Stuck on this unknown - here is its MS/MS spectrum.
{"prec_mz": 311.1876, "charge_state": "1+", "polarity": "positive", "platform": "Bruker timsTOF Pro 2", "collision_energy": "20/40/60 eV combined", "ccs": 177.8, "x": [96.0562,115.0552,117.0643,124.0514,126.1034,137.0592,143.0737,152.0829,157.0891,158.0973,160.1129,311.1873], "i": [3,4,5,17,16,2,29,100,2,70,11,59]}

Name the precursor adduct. [M+H]+
Neutral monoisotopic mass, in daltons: 310.1794
What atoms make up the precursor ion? C18H23N4O+
Proposed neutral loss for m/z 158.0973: C7H11N3O
Which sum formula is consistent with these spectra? C18H22N4O
Rings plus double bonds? 10
Which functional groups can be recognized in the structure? amide, benzene ring, indole, pyrazole
Compound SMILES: n1(C)cc(C(C)C(=O)Nc2cc(CC)nn2C)c2ccccc21
